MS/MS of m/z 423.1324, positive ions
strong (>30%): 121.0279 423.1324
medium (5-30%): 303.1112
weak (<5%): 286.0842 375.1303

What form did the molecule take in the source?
[M+H]+
Formula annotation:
C21H18F4N2O3
Proposed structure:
O=C1NCC2(CCN(C(=O)C(F)(F)c3cc(F)cc(F)c3)CC2)Oc2ccccc21
Which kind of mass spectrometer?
Orbitrap ID-X
Collision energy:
NCE 20%
